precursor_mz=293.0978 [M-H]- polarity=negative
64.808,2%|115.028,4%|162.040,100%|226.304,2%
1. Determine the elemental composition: C14H18N2O3S
2. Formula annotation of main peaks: 162.040 C9H8NS-
3. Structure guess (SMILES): COCC(CO)NC(=O)c1c[nH]cc1-c1ccc(C)s1
4. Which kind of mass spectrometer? Bruker timsTOF Pro 2
5. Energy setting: 60 eV
6. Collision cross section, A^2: 170.2
